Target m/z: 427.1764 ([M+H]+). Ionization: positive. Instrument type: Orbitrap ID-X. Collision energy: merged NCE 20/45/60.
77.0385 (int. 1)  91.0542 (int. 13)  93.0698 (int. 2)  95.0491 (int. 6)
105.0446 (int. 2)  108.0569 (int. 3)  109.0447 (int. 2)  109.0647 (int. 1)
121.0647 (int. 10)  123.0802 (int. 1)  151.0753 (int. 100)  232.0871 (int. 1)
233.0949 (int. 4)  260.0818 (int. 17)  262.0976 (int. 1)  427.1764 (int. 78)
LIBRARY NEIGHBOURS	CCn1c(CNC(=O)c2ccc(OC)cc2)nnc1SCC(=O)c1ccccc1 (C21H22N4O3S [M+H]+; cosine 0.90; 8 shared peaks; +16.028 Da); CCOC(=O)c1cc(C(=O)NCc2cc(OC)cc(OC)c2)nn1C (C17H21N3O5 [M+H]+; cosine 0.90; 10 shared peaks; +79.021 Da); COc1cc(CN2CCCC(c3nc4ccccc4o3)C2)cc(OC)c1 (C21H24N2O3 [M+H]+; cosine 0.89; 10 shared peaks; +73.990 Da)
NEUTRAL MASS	426.1692
FORMULA	C25H22N4O3
FRAGMENTS	260.0818 C16H10N3O+; 151.0753 C9H11O2+; 121.0647 C8H9O+; 95.0491 C6H7O+; 91.0542 C7H7+
RDBE	17
SMILES	COc1cc(CNC(=O)c2cnc(-c3ccccc3)nc2-c2ccncc2)cc(OC)c1
